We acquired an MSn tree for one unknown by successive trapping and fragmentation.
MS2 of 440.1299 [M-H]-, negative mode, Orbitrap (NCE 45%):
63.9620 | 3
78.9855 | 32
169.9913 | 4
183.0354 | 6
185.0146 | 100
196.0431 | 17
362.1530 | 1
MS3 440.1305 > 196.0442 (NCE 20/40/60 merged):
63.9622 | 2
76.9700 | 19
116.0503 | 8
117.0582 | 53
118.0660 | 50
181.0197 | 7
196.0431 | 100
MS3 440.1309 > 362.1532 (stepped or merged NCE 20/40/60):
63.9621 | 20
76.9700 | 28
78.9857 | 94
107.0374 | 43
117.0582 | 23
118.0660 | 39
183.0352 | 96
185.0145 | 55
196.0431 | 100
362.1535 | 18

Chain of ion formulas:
C19H26N3O5S2- -(C10H16N2O3S)-> C9H10NO2S-
C19H26N3O5S2- -(CH2O2S)-> C18H24N3O3S-
Formula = C19H27N3O5S2
Name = Dofetilide
Smiles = CN(CCOc1ccc(NS(C)(=O)=O)cc1)CCc1ccc(NS(C)(=O)=O)cc1
